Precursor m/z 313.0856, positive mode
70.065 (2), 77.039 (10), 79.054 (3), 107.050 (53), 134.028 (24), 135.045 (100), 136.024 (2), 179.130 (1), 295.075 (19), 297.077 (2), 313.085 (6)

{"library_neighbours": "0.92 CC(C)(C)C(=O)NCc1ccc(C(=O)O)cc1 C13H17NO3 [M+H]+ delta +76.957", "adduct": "[M+H]+", "neutral_mass": "312.0780", "candidate_formulas": "C13H16N2O5S (+1.1 ppm), C8H11F3N6O4 (-3.4 ppm), C12H21ClO5S (-4.8 ppm), C17H16N2S2 (+9.1 ppm); 70 CHNOPSFCl formulas within 10 ppm", "formula": "C13H16N2O5S", "diagnostic_ions": "77.039 = phenyl", "smiles": "O=C(CN1CCCS1(=O)=O)NCc1ccc(C(=O)O)cc1", "instrument": "Bruker timsTOF Pro 2", "collision_energy": "20/40/60 eV combined", "ccs": "175.5"}
